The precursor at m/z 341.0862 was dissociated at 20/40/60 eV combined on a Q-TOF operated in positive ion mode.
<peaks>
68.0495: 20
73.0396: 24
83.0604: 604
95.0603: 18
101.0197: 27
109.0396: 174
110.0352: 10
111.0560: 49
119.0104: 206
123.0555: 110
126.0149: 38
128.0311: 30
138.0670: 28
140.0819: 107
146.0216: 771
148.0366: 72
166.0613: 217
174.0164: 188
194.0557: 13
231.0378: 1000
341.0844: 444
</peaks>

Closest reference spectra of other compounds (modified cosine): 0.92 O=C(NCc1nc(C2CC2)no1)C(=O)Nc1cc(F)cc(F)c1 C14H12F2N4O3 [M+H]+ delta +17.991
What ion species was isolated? [M+H]+
Molecular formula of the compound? C14H11F3N4O3
What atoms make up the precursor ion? C14H12F3N4O3+
Assign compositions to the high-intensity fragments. 231.0378 C9H6F3N2O2+; 146.0216 C6H3F3N+; 83.0604 C4H7N2+
Compound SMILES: N(Cc1nc(C2CC2)no1)C(=O)C(=O)Nc1ccc(F)c(F)c1F
